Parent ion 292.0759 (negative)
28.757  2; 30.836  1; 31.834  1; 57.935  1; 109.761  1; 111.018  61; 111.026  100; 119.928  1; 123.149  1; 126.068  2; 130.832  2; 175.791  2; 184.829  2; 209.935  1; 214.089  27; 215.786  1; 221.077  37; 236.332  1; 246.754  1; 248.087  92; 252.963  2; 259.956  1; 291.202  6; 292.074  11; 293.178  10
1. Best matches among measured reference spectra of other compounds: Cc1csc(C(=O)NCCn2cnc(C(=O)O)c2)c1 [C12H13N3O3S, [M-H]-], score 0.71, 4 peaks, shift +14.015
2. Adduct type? [M-H]-
3. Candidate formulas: C13H15N3O3S (-0.8 ppm), C11H17FNO5P (+1.2 ppm), C8H15F4N3O2S (+3.6 ppm), C10H13F6NO2 (-6.4 ppm); 43 CHNOPSFCl formulas within 10 ppm
4. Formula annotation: C13H15N3O3S
5. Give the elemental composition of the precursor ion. C13H14N3O3S-
6. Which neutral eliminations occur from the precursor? CO2 (carbon dioxide) to 248.087
7. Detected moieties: carboxylic acid; amide; thiophene; imidazole
8. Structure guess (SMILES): CCc1ccc(C(=O)NCCn2cnc(C(=O)O)c2)s1
9. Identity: 1-{2-[(5-ethylthiophen-2-yl)formamido]ethyl}-1H-imidazole-4-carboxylic acid
10. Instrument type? Bruker timsTOF Pro 2
11. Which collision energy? 20/40/60 eV combined
12. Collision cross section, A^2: 181.9
